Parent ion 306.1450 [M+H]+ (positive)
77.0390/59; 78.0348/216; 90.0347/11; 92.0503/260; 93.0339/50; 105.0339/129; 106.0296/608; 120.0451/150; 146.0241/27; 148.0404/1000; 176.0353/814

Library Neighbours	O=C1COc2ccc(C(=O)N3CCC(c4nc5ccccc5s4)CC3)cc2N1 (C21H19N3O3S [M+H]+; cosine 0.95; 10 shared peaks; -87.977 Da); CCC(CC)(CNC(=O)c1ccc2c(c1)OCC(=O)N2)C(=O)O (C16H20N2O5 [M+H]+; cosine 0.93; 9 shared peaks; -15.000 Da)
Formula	C15H19N3O4
Diagnostic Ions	105.0339 = benzoyl; 77.0390 = phenyl
Groups	amide; lactam; benzene ring
Name	N-tert-butyl-2-[(3-oxo-3,4-dihydro-2H-1,4-benzoxazin-6-yl)formamido]acetamide
Smiles	CC(C)(C)NC(=O)CNC(=O)c1ccc2c(c1)NC(=O)CO2
Instrument	Bruker timsTOF Pro 2
Collision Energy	60 eV
Ccs	251.2
